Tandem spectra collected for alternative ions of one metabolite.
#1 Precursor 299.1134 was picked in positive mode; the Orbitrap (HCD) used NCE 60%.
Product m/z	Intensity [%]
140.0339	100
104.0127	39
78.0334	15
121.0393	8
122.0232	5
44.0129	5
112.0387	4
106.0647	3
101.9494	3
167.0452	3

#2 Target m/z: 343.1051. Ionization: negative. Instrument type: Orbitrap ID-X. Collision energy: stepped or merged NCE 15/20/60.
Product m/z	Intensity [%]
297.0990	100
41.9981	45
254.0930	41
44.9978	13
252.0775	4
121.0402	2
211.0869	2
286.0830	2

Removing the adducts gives 298.1061 from 299.1134 as [M+H]+; 298.1069 from 343.1051 as [M+HCOO]-.
formula	C15H14N4O3
fragments	from the [M+H]+ precursor, 121.0393 C6H5N2O+; 106.0647 C7H8N+; 104.0127 C6H2NO+; 78.0334 C5H4N+; 44.0129 CH2NO+
smiles	NC(=O)c1cccc(C(=O)NC(C(N)=O)c2ccccc2)n1
